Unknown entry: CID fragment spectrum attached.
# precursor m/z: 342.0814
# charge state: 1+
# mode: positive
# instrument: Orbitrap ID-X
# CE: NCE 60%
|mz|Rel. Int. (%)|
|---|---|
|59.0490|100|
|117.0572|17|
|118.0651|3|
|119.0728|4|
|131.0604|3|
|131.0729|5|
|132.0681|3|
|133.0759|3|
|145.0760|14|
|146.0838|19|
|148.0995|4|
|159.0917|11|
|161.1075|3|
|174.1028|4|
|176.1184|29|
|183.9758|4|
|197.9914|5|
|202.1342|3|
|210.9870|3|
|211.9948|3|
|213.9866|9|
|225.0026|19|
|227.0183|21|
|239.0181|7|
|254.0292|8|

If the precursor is [M+H]+, then M = 342.0814 - 1.0073 = 341.0741 Da.
Elemental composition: C14H20BrN3O2, +0.7 ppm, RDBE 6.
Product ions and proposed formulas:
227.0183 C9H12BrN2+, loss of C5H9NO2
225.0026 C9H10BrN2+, loss of C5H11NO2
176.1184 C10H14N3+, loss of C4H7BrO2
146.0838 C9H10N2+, loss of C5H11BrNO2
145.0760 C9H9N2+, loss of C5H12BrNO2
117.0572 C8H7N+, loss of C6H14BrN2O2
59.0490 C3H7O+, loss of C11H14BrN3O
Possible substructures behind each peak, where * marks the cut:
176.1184 *c1cnc(N(C)C)c2c1CCN(*)C2
59.0490 *C(C)OC
We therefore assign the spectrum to COC(C)C(=O)N1CCc2c(Br)cnc(N(C)C)c2C1, a compound of formula C14H20BrN3O2.
